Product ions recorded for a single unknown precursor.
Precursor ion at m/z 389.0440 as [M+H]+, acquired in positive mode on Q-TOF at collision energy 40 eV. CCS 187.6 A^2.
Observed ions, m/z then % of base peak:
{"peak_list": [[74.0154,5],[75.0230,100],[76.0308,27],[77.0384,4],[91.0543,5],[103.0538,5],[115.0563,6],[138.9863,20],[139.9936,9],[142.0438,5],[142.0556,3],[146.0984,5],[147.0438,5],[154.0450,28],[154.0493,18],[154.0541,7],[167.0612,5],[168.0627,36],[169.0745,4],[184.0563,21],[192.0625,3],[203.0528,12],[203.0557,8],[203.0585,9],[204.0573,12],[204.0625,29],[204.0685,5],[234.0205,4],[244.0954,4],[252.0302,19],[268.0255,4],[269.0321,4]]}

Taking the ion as [M+H]+, the neutral mass is 389.0440 - 1.0073 = 388.0367 Da.
Formula: C15H14F2N2O4S2, +1.1 ppm, RDBE 9 (one of 229 candidates at 10 ppm).
Reading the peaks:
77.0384 C6H5+, loss of C9H10F2N2O4S2; phenyl
76.0308 C6H4+, loss of C9H11F2N2O4S2
75.0230 C6H3+, loss of C9H12F2N2O4S2
74.0154 C6H2+, loss of C9H13F2N2O4S2
Formula C15H14F2N2O4S2 - structure c1c(F)cc(F)cc1NS(=O)(=O)c1ccc(S(=O)(=O)NC2CC2)cc1.
